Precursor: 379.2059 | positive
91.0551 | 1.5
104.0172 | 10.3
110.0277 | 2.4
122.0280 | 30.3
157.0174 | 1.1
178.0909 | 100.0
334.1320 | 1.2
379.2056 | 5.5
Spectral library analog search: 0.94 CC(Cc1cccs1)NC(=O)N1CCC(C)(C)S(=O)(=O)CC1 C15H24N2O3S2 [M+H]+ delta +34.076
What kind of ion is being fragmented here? [M+H]+
Which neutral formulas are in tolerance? C20H30N2O3S (+2.4 ppm), C20H33ClF2S (+7.1 ppm), C12H29ClF2N6O3 (+7.5 ppm), C20H27FN2O4 (+8.3 ppm); 58 CHNOPSFCl formulas within 10 ppm
Give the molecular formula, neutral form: C20H30N2O3S
Formula, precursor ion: C20H31N2O3S+
Annotated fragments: 178.0909 C7H16NO2S+; 122.0280 C3H8NO2S+; 104.0172 C3H6NOS+
Substructures: sulfone, urea, benzene ring
SMILES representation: CC1(C)CCN(C(=O)NCC2CCCC2c2ccccc2)CCS1(=O)=O
Instrument: Bruker timsTOF Pro 2
Energy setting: stepped 20/40/60 eV
Collision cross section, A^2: 187.4
